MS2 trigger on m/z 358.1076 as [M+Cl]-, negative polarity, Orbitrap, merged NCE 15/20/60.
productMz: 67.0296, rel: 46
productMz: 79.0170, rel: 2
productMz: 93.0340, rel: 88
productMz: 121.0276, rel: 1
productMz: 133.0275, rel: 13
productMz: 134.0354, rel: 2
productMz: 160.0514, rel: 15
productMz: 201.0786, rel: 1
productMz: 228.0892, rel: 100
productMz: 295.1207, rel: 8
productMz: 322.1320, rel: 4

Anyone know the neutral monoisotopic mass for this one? 323.1382. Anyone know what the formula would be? C17H17N5O2. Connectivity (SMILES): N#Cc1nc(COc2ccccc2)oc1NCCCn1ccnc1. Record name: 5-{[3-(1H-imidazol-1-yl)propyl]amino}-2-(phenoxymethyl)-1,3-oxazole-4-carbonitrile.
